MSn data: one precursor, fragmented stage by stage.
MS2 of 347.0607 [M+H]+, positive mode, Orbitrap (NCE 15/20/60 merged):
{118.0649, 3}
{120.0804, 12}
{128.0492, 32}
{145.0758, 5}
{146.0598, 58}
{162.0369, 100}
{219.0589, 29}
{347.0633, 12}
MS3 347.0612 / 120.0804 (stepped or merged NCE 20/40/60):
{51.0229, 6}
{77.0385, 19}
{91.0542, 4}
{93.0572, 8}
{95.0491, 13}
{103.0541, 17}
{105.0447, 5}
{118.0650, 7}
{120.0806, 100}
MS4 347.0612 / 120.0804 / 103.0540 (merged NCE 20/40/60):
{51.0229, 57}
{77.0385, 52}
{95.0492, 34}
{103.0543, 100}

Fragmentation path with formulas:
C17H16ClN2O2S+, minus C9H6ClNO2S gives C8H10N+, minus H3N gives C8H7+
Formula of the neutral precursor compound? C17H15ClN2O2S
Compound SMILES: c1ccc(OCC(=O)NC(=S)N2CCc3ccccc32)c(Cl)c1
